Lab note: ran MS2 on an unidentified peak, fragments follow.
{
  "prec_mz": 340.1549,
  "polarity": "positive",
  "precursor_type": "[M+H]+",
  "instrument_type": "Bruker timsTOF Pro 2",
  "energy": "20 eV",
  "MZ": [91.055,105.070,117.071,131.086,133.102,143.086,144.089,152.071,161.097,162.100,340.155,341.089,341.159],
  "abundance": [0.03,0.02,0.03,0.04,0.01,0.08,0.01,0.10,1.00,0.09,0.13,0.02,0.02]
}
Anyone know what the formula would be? C20H21NO4. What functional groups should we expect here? amide, benzene ring. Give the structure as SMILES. O=C(Nc1cccc2c1OCCO2)C1(c2ccccc2)CCOCC1.
